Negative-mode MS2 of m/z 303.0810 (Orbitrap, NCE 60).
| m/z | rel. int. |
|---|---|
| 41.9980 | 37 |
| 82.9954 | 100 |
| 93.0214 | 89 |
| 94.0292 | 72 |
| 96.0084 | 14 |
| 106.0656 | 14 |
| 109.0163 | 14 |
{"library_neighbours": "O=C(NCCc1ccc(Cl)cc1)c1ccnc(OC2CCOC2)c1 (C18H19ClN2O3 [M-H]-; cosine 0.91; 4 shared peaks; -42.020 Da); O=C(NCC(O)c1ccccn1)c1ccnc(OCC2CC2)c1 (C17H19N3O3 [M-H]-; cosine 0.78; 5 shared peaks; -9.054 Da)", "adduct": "[M-H]-", "formula": "C15H16N2O3S", "rdbe": "9", "smiles": "O=C(NCc1cccs1)c1ccnc(OC2CCOC2)c1"}
